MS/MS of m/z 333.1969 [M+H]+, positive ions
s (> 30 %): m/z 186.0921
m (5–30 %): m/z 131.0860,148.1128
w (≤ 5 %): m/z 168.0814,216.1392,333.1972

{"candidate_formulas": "C11H27ClF2N6O (-2.0 ppm), C22H24N2O (+2.3 ppm), C17H30FO3P (-6.1 ppm), C11H26F2N4O5 (+7.5 ppm), C15H29N2O4P (+9.4 ppm); 26 CHNOPSFCl formulas within 10 ppm", "formula": "C22H24N2O", "fragments": "186.0921 C12H12NO+; 148.1128 C10H14N+; 131.0860 C10H11+", "smiles": "O=C(CCCc1c[nH]c2ccccc12)NCC1(c2ccccc2)CC1", "instrument": "Bruker timsTOF Pro 2", "collision_energy": "20 eV", "ccs": "180.3"}
